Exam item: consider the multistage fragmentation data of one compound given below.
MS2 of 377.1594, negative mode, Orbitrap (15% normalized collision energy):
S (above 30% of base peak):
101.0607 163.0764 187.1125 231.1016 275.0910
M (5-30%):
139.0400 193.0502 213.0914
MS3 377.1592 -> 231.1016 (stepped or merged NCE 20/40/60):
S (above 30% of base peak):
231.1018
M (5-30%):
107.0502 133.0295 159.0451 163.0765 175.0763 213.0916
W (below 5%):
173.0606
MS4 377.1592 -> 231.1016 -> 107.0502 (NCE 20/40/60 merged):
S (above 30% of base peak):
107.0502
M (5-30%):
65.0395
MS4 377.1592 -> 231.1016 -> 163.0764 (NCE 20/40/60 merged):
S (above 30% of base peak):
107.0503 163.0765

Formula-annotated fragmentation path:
C20H25O7- -(C6H10O4)-> C14H15O3- -(C7H8O2)-> C7H7O-
C20H25O7- -(C6H10O4)-> C14H15O3- -(C4H4O)-> C10H11O2-
Q: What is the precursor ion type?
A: [M-H]-
Q: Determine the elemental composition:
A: C20H26O7
Q: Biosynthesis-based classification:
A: Terpenoids; Sesquiterpenoids
Q: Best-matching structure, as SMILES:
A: C=C1C(=O)OC2C1CC(=O)C(C)C(O)(C(=O)C=CC)C2OC(=O)C(C)CC
